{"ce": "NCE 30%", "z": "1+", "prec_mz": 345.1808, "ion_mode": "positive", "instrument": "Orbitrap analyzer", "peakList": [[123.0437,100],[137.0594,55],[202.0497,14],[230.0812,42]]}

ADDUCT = [M+H]+
NEUTRAL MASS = 344.1736
FORMULA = C19H24N2O4
SMILES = CCCc1occc1C(=O)N1CCN(C(=O)c2cc(C)oc2C)CC1
